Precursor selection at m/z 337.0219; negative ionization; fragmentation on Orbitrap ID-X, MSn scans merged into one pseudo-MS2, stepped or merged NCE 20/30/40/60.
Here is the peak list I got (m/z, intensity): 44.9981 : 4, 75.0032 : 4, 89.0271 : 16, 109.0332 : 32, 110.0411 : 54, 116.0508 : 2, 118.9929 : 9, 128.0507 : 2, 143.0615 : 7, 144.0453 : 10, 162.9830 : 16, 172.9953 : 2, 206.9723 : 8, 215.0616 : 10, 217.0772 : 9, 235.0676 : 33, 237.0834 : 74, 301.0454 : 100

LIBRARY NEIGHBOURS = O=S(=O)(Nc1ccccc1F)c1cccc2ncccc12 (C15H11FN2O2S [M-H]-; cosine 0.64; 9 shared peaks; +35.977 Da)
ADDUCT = [M+Cl]-
CANDIDATE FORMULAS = C15H11FN2O2S (-0.1 ppm), C9H10F4N2O5 (-0.3 ppm), C13H13F2O4P (+1.8 ppm), C8H14ClF2N4O2P (+4.6 ppm), C10H6F4N6O (-4.7 ppm); 32 CHNOPSFCl formulas within 5 ppm
FORMULA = C15H11FN2O2S
FRAGMENTS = 301.0454 C15H10FN2O2S-, 110.0411 C6H5FN-, 89.0271 C6H3N-
GROUPS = aniline nitrogen, sulfonamide, benzene ring, pyridine, aryl fluoride
SMILES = O=S(=O)(Nc1cccc(F)c1)c1ccc2ncccc2c1
